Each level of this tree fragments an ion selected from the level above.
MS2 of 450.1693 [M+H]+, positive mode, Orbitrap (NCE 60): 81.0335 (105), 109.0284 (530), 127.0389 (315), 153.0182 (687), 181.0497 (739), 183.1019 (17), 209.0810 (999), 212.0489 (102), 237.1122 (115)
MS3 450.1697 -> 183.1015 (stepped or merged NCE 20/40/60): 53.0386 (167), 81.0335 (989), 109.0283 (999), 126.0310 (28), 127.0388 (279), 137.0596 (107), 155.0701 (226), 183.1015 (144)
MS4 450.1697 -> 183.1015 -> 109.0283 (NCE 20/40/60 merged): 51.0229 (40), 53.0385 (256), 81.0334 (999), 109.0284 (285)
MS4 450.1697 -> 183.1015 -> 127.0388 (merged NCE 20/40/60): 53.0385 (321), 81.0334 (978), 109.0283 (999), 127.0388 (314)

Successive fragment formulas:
C21H28N3O6S+ -(C11H13N3O3S)-> C10H15O3+ -(C4H8)-> C6H7O3+
1. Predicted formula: C21H27N3O6S
2. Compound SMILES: CCOc1cc(C(=O)Nc2ccc3c(c2)N(C)S(=O)(=O)N3C)cc(OCC)c1OCC
